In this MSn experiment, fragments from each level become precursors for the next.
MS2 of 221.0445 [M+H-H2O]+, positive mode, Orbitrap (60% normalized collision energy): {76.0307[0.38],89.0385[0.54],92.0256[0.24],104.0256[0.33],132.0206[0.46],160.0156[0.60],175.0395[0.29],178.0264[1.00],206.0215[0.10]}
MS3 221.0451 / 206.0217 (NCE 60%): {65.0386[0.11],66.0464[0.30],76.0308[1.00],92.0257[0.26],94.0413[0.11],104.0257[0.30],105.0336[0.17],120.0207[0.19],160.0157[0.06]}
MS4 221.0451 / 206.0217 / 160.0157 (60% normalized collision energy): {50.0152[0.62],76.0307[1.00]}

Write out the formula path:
C11H9O5+, minus CH3 gives C10H6O5+, minus CH2O2 gives C9H4O3+
formula: C11H10O6
class: Benzoic acids and derivatives
smiles: COc1cc2c(c(O)c1C(=O)O)C(=O)OCC2
